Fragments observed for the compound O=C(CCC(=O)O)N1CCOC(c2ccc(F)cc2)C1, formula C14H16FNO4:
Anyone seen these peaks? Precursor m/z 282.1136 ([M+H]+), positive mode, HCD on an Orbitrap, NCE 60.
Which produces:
{"mz": [44.049, 45.033, 55.018, 55.054, 70.028, 70.065, 73.028, 98.060, 103.054, 109.044, 135.060, 136.055, 137.063], "intensity": [1.000, 0.126, 0.649, 0.196, 0.160, 0.106, 0.153, 0.176, 0.125, 0.237, 0.075, 0.087, 0.165], "assignment": ["C2H6N+", "C2H5O+", "C3H3O+", "C4H7+", "C3H4NO+", "C4H8N+", "C3H5O2+", "C5H8NO+", "C8H7+", "C7H6F+", "C9H8F+", "C8H7FN+", "C8H8FN+"]}
